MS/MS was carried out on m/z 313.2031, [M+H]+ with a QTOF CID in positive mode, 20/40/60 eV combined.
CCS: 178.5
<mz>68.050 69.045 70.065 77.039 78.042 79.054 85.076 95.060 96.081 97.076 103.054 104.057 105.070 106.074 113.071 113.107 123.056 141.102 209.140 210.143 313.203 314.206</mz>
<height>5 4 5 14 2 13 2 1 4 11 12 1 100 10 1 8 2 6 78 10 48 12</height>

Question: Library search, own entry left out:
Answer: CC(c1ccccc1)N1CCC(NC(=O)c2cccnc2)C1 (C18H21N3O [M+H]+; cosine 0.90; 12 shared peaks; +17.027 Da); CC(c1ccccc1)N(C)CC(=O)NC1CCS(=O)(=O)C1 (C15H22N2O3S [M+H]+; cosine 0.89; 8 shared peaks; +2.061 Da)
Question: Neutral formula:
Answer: C18H24N4O
Question: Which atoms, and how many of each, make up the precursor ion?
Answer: C18H25N4O+
Question: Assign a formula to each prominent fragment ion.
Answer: 209.140 C10H17N4O+; 105.070 C8H9+; 77.039 C6H5+
Question: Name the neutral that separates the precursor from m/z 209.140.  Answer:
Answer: C8H8
Question: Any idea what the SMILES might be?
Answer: CC(c1ccccc1)N1CCC(NC(=O)C(C)n2ccnc2)C1
Question: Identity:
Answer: 2-(1H-imidazol-1-yl)-N-[1-(1-phenylethyl)pyrrolidin-3-yl]propanamide
